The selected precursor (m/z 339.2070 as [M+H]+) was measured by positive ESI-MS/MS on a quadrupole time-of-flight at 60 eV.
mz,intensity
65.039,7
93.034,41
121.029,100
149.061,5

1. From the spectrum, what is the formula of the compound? C21H26N2O2
2. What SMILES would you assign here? CCOc1ccc(C(=O)N2CCN(CCc3ccccc3)CC2)cc1
